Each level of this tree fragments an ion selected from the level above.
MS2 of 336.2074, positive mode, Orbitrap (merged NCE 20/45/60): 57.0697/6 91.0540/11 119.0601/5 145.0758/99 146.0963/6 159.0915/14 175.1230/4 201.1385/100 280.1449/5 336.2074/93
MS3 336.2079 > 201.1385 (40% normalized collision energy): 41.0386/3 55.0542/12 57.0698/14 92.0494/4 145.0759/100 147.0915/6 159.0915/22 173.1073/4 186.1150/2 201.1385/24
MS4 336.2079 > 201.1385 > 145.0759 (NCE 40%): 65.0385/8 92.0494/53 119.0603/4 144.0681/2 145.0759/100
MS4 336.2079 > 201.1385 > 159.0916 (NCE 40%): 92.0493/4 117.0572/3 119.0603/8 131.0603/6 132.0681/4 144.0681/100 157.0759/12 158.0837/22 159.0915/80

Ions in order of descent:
C21H26N3O+ -(C8H9NO)-> C13H17N2+ -(C4H8)-> C9H9N2+
C21H26N3O+ -(C8H9NO)-> C13H17N2+ -(C3H6)-> C10H11N2+
1. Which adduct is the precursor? [M+H]+
2. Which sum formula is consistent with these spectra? C21H25N3O
3. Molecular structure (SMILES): CC(C)Cn1c(C(C)NC(=O)Cc2ccccc2)nc2ccccc21
